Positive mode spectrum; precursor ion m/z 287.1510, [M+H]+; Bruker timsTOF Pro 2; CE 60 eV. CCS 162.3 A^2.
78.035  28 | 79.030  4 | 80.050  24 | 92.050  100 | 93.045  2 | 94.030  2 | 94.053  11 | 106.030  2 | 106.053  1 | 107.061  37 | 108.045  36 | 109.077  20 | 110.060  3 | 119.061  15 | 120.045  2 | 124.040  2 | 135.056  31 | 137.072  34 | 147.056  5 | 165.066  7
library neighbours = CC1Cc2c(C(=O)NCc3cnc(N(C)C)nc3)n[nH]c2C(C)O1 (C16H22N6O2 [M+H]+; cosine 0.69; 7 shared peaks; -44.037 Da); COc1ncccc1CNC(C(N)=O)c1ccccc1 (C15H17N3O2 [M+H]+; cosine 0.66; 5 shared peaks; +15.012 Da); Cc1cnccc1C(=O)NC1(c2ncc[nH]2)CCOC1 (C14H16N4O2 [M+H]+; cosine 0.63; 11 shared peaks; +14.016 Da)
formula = C15H18N4O2
fragments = 137.072 C7H9N2O+; 135.056 C7H7N2O+; 108.045 C6H6NO+; 107.061 C6H7N2+; 92.050 C6H6N+
groups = ester, pyridine
name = ethyl 2-{methyl[2-(pyrazin-2-yl)ethyl]amino}pyridine-3-carboxylate
smiles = CCOC(=O)c1cccnc1N(C)CCc1cnccn1
